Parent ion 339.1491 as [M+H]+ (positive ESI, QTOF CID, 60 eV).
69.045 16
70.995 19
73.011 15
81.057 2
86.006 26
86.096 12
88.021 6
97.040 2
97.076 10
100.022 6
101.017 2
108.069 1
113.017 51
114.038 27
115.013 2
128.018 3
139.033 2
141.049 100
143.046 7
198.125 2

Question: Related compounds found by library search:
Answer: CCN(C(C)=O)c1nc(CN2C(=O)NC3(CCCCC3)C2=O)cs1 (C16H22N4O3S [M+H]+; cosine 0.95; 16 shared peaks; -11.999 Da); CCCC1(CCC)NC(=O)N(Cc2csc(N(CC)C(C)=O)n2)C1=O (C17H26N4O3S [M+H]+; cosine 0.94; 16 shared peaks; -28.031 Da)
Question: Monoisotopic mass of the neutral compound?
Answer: 338.1413
Question: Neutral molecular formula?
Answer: C15H22N4O3S
Question: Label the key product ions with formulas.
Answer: 141.049 C6H9N2S+, 113.017 C4H5N2S+, 100.022 C4H6NS+, 97.076 C5H9N2+, 86.096 C5H12N+, 86.006 C3H4NS+, 69.045 C3H5N2+
Question: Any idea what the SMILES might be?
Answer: CCCC1(C)NC(=O)N(Cc2csc(N(CC)C(C)=O)n2)C1=O
Question: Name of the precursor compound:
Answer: N-ethyl-N-{4-[(4-methyl-2,5-dioxo-4-propylimidazolidin-1-yl)methyl]-1,3-thiazol-2-yl}acetamide
